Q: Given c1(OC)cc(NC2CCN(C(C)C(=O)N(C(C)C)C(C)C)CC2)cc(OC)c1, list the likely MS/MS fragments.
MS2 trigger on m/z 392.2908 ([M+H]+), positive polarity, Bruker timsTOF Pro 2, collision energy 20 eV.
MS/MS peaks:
#Product m/z,I(rel)
206.1188,9
239.2133,8
263.1762,100
392.2916,97
Ion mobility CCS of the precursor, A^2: 208.3
